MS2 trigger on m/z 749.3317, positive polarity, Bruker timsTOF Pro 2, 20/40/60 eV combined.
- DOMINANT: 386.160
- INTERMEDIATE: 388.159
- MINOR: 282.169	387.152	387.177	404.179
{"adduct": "[2M+Na]+", "formula": "C17H25N5O2S"}
